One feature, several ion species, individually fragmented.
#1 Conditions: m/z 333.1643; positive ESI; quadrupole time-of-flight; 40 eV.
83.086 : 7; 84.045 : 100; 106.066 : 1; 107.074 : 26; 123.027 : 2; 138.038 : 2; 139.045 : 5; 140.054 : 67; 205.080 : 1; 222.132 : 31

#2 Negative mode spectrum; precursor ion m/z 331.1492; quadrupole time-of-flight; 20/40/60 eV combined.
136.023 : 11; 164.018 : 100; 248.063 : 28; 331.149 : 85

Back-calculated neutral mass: 332.1570 from 333.1643 as [M+H]+; 332.1565 from 331.1492 as [M-H]-.
Question: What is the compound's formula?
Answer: C18H24N2O2S
Question: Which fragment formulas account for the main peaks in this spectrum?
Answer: from the [M+H]+ precursor, 222.132 C13H20NS+, 140.054 C7H10NS+, 107.074 C7H9N+, 84.045 C4H6NO+, 83.086 C6H11+
Question: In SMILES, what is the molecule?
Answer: Cc1cc(SC2CCCCC2)ccc1NC(=O)C1CCC(=O)N1
